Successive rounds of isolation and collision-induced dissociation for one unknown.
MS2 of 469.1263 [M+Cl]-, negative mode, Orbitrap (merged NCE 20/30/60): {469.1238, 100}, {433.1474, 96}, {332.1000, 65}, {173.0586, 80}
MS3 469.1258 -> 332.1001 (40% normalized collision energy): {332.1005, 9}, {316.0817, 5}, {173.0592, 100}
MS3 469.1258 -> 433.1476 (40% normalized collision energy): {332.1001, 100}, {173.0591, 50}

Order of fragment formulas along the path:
C21H21ClF3N4O3- -(ClH)-> C21H20F3N4O3-
1. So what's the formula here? C21H21F3N4O3
2. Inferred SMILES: Cc1nc2ccc(NCc3cccc(C(F)(F)F)c3)cc2n(CCNC(=O)CO)c1=O
